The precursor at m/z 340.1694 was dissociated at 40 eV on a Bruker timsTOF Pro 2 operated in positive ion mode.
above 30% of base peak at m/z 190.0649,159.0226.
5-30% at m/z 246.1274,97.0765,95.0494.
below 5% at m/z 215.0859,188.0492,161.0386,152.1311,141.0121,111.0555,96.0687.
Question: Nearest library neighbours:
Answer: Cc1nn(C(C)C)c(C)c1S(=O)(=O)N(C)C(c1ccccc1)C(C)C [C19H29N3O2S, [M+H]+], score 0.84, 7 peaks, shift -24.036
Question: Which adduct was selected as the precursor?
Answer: [M+H]+
Question: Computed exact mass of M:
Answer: 339.1617
Question: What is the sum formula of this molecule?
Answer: C16H25N3O3S
Question: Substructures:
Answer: sulfonamide, furan, pyrazole
Question: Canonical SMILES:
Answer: Cc1nn(CC(C)C)c(C)c1S(=O)(=O)N(C)C(C)c1ccco1
Question: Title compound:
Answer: N-[1-(furan-2-yl)ethyl]-N,3,5-trimethyl-1-(2-methylpropyl)-1H-pyrazole-4-sulfonamide
